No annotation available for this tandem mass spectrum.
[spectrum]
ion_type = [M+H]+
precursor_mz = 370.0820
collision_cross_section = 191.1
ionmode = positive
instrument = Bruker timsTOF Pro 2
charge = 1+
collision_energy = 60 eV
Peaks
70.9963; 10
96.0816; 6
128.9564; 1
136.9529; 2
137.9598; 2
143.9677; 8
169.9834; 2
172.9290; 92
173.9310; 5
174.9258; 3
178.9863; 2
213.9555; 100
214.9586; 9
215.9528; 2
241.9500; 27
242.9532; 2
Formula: C16H20ClN3OS2
Smiles: CNCC1CCCN(C(=O)c2sc(-c3ccc(Cl)s3)nc2C)C1
